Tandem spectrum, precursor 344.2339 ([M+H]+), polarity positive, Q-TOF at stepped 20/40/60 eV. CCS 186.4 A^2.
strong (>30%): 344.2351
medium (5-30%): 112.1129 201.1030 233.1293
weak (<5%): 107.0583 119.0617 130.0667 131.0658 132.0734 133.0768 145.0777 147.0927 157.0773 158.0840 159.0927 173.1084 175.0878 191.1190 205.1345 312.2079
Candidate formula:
C20H29N3O2
Suggested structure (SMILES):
COCCn1nccc1C12CCC(C1)C2C(=O)N1CCC2(CC1)CC2
